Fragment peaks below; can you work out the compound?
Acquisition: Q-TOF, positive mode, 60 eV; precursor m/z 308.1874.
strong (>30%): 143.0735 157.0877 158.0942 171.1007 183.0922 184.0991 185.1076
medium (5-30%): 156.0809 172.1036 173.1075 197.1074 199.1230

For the [M+H]+ case the neutral comes to 308.1874 - 1.0073 = 307.1801 Da.
16 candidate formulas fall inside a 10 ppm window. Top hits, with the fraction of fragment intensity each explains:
C18H21N5 +1.4 ppm, 81%
C10H25N7O2S +3.5 ppm, 76%
C11H26N5O3P +9.1 ppm, 78%
Looks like C18H21N5 is the answer: fragments fit, +1.4 ppm, RDBE 11.
The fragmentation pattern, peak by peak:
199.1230 C13H15N2+, loss of C5H7N3
197.1074 C13H13N2+, loss of C5H9N3
185.1076 C12H13N2+, loss of C6H9N3
184.0991 C12H12N2+, loss of C6H10N3
183.0922 C12H11N2+, loss of C6H11N3
173.1075 C11H13N2+, loss of C7H9N3
157.0877 C11H11N+, loss of C7H11N4
156.0809 C11H10N+, loss of C7H12N4
143.0735 C10H9N+, loss of C8H13N4
Fragment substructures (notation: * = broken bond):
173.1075 *N(*)c1c(C)c(C)nc2ccccc12
157.0877 *c1c(C)c(C)nc2ccccc12
156.0809 *c1c(C)c(C)nc2ccccc12
The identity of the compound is c1nnc(C2CCN(c3c(C)c(C)nc4ccccc34)CC2)[nH]1, formula C18H21N5.
